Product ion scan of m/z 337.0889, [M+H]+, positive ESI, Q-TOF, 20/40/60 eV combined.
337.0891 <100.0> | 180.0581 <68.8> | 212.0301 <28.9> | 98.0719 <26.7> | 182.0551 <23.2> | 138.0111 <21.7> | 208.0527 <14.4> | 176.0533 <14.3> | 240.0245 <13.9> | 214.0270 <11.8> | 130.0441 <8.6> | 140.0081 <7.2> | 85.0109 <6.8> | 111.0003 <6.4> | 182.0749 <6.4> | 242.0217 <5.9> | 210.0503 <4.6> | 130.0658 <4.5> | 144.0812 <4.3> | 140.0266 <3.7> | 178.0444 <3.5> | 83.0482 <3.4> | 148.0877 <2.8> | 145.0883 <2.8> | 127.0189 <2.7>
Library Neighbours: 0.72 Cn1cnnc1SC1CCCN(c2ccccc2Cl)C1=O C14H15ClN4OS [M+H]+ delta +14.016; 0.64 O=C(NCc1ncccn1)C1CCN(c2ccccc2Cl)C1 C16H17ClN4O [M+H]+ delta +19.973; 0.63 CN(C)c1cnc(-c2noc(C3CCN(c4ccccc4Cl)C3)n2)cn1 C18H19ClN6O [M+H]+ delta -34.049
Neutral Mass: 336.0812
Candidate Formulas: C15H17ClN4OS (+1.4 ppm), C17H18Cl2N2O (+6.0 ppm), C17H15ClF2N2O (-7.4 ppm); 102 CHNOPSFCl formulas within 10 ppm
Formula: C15H17ClN4OS
Fragments: 240.0245 C11H11ClNOS+; 212.0301 C10H11ClNS+; 208.0527 C11H11ClNO+; 180.0581 C10H11ClN+; 176.0533 C10H10NS+; 138.0111 C7H5ClN+; 130.0441 C4H8N3S+; 98.0719 C4H8N3+
Groups: lactam, thioether, benzene ring, aryl chloride
Smiles: CCc1nnc(SC2CCCN(c3ccccc3Cl)C2=O)[nH]1
